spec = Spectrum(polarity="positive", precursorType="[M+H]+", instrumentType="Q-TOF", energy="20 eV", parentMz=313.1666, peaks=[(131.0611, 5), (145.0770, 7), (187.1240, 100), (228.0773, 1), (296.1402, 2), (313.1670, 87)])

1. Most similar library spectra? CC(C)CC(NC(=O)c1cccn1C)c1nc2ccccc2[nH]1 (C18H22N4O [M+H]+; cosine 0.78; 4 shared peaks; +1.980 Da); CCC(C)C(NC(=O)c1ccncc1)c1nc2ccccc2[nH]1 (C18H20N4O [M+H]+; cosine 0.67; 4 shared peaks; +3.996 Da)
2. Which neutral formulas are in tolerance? C12H23F3N4S (-0.7 ppm), C8H22FN8O2P (+1.9 ppm), C17H20N4O2 (+2.2 ppm), C11H25ClN4O4 (+9.3 ppm), C15H30Cl2O2 (-9.5 ppm); 31 CHNOPSFCl formulas within 10 ppm
3. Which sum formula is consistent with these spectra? C17H20N4O2
4. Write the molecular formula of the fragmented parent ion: C17H21N4O2+
5. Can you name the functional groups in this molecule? amide; benzene ring; imidazole
6. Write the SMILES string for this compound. Cc1cc(C(=O)NC(CC(C)C)c2nc3ccccc3[nH]2)on1
7. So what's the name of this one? N-[1-(1H-1,3-benzodiazol-2-yl)-3-methylbutyl]-3-methyl-1,2-oxazole-5-carboxamide
